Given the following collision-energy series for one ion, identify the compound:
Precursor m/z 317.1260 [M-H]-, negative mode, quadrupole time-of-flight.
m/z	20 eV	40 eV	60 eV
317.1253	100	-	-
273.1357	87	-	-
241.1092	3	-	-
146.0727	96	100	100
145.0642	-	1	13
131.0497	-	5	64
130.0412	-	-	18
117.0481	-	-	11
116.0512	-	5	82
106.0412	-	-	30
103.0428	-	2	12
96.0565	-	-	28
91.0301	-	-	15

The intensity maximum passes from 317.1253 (C15H17N4O4-) at low energy to 146.0727 (C8H8N3-) at high energy.
Formula	C15H18N4O4
Smiles	COC1(C(=O)O)CCN(C(=O)c2cnc3cc(C)nn3c2C)C1
